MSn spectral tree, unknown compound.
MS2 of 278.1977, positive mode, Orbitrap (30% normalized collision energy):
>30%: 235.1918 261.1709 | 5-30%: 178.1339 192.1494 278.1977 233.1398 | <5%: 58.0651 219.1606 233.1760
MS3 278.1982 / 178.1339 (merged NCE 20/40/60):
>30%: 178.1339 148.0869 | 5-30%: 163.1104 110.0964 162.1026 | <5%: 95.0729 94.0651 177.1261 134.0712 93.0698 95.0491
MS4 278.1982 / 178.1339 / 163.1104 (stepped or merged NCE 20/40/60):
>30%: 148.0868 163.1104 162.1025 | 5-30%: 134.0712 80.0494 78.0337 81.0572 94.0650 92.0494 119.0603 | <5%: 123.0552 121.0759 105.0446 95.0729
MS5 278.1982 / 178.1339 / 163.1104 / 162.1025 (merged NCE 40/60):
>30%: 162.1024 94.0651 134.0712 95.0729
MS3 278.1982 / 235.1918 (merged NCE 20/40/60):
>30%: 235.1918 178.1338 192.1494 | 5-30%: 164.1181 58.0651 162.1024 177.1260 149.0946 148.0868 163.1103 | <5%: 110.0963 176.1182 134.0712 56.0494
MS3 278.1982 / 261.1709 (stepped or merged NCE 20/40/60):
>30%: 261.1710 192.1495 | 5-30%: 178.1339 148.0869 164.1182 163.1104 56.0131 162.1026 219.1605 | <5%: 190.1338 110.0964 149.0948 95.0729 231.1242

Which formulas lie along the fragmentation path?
C14H24N5O+, minus C4H8N2O gives C10H16N3+, minus CH3 gives C9H13N3+, minus H gives C9H12N3+
C14H24N5O+, minus CHNO gives C13H23N4+
C14H24N5O+, minus H3N gives C14H21N4O+
{"adduct": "[M+H]+", "formula": "C14H23N5O", "smiles": "c1cc(C(C)(C)C)nc(N2CCCN(C(N)=O)CC2)n1", "name": "4-(4-tert-butylpyrimidin-2-yl)-1,4-diazepane-1-carboxamide"}
